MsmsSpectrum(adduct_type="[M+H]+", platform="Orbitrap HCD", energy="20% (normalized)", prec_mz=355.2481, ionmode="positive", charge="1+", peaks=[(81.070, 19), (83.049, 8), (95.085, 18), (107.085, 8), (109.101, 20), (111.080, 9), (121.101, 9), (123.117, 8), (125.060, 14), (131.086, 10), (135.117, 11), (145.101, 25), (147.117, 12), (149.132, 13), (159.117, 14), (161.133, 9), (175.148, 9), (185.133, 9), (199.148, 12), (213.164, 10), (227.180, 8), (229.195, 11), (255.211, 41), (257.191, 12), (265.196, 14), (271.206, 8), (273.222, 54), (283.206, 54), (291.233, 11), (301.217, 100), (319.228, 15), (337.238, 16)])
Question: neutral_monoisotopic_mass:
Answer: 354.2406
Question: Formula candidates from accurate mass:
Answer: C20H34O5 (+0.6 ppm), C21H38S2 (-1.9 ppm), C11H28F2N10O (-2.1 ppm), C17H35FO6 (-2.7 ppm), C21H35FOS (+4.4 ppm); 14 CHNOPSFCl formulas within 5 ppm
Question: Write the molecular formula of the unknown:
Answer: C20H34O5
Question: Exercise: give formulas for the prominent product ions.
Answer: 301.217 C20H29O2+; 283.206 C20H27O+; 273.222 C19H29O+
Question: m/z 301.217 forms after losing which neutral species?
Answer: H6O3
Question: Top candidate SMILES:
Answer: CC1CCC2(CO)C(C(=O)O)=CCCC2C1(C)CCC(CO)CCO
